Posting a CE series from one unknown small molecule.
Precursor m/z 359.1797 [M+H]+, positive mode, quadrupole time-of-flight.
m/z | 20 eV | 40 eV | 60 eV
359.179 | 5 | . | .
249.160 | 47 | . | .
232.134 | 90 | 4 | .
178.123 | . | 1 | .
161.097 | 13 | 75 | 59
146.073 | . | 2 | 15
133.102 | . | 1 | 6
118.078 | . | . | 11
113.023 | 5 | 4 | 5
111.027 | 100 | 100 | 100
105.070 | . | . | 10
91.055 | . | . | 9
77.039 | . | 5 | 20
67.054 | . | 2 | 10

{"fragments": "249.160 C14H21N2O2+, 232.134 C14H18NO2+, 161.097 C11H13O+, 146.073 C10H10O+, 118.078 C9H10+, 111.027 C6H7S+, 77.039 C6H5+", "formula": "C20H26N2O2S", "smiles": "CC(NC(=O)CCNC(=O)c1ccc(C(C)(C)C)cc1)c1cccs1"}
